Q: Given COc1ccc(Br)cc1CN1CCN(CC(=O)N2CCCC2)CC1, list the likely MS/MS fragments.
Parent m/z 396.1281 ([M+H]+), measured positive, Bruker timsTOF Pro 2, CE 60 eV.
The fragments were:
INTENSE, 30-100%: 168.965 [C7H6Br+] 90.046 [C7H6+] 198.975 [C8H8BrO+]. MODERATE, 5-30%: 92.062 [C7H8+] 89.039 [C7H5+] 91.054 [C7H7+].
Collision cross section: 186.0
